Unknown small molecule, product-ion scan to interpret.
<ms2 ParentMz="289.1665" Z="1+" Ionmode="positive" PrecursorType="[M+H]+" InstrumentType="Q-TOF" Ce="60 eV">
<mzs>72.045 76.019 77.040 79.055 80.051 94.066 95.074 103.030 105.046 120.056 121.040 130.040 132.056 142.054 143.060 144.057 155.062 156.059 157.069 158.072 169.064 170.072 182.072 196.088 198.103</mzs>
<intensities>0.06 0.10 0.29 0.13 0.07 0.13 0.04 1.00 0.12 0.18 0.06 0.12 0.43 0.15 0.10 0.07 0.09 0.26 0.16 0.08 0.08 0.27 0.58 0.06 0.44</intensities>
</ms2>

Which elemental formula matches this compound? C15H20N4O2
Assigned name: 2-[1-(6-cyanopyridin-2-yl)-3-hydroxypiperidin-3-yl]-N,N-dimethylacetamide
Proposed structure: CN(C)C(=O)CC1(O)CCCN(c2cccc(C#N)n2)C1
